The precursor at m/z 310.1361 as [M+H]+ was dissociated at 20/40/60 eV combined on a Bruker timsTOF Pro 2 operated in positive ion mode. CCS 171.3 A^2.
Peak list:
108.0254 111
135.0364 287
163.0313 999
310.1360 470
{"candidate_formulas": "C12H21ClF5N (+1.8 ppm), C10H15N9O3 (-3.1 ppm), C18H16FN3O (+3.5 ppm), C7H18F3N5O5 (+9.1 ppm); 33 CHNOPSFCl formulas within 10 ppm", "formula": "C18H16FN3O", "precursor_ion": "C18H17FN3O+", "smiles": "O=C(c1c(F)ccc2[nH]cnc12)N1CCC(c2ccccc2)C1"}
